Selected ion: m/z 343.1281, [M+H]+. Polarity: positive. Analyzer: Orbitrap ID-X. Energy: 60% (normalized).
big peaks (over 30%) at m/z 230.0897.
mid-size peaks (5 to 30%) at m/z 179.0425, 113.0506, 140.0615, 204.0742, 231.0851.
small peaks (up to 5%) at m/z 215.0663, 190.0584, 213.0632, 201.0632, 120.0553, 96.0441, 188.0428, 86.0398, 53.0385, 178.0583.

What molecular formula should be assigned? C14H14F4N6. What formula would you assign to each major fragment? 231.0851 C9H10F3N4+, 230.0897 C10H11F3N3+, 204.0742 C8H9F3N3+, 190.0584 C7H7F3N3+, 140.0615 C6H7FN3+. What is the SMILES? Cc1cc(C(F)(F)F)nc(N2CCN(c3ncncc3F)CC2)n1.
